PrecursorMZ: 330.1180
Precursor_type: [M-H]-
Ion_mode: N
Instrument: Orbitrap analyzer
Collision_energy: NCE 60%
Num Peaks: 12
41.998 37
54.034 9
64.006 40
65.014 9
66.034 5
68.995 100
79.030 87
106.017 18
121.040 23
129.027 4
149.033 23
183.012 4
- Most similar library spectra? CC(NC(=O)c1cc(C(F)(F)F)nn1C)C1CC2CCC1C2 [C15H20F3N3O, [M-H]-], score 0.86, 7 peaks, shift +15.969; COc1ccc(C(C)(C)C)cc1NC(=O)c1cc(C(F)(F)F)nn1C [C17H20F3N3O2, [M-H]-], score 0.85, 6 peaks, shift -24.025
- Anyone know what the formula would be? C13H16F3N5O2
- Which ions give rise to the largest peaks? 149.033 C5H4F3N2-, 121.040 C6H5N2O-, 79.030 C4H3N2-, 68.995 CF3-, 65.014 C3HN2-, 64.006 C3N2-, 54.034 C3H4N-, 41.998 CNO-
- Which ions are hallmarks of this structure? 41.998 = cyanate
- Number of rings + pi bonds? 7
- SMILES: COC(C(=O)NCc1cc(C(F)(F)F)nn1C)c1cnn(C)c1
